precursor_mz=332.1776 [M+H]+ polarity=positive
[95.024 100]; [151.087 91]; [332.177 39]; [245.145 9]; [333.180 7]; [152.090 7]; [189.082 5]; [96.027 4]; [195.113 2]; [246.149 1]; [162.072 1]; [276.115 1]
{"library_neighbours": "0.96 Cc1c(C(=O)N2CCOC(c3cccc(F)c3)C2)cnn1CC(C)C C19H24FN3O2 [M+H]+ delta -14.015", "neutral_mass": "331.1696", "formula": "C18H22FN3O2", "fragments": "151.087 C8H11N2O+, 95.024 C4H3N2O+", "groups": "amide, benzene ring, morpholine, pyrazole, aryl fluoride", "smiles": "CC(C)Cn1cc(C(=O)N2CCOC(c3cccc(F)c3)C2)cn1", "name": "2-(3-fluorophenyl)-4-[1-(2-methylpropyl)-1H-pyrazole-4-carbonyl]morpholine", "instrument": "Bruker timsTOF Pro 2", "collision_energy": "stepped 20/40/60 eV", "ccs": "182.8"}
